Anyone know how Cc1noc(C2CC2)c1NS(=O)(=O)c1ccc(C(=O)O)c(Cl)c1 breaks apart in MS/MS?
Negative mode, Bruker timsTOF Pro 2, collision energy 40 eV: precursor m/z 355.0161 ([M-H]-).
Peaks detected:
> 75.024=10
> 94.996=8
> 111.001=100
> 126.995=36
> 138.986=49
> 154.991=15
> 170.986=85
> 218.952=19
Collision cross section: 172.7
